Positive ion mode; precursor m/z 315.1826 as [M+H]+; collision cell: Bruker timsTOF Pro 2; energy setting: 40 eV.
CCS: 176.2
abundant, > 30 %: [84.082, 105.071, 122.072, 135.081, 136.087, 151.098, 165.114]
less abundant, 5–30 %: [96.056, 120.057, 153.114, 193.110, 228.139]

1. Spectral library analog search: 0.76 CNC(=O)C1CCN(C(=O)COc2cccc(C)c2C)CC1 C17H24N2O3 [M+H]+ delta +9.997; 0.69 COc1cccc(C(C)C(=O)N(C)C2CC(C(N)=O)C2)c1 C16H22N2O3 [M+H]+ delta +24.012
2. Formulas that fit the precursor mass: C10H22N10S (+1.2 ppm), C17H22N4O2 (+3.3 ppm), C11H24F2N4O4 (-3.9 ppm); 27 CHNOPSFCl formulas within 10 ppm
3. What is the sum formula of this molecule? C17H22N4O2
4. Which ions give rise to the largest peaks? 165.114 C8H13N4+, 136.087 C7H10N3+, 135.081 C9H11O+, 105.071 C8H9+, 84.082 C5H10N+
5. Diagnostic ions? 84.082 = tetrahydropyridinium (piperidine type)
6. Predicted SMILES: c1cccc(CC)c1OCC(=O)N1CCCCC1c1nc[nH]n1
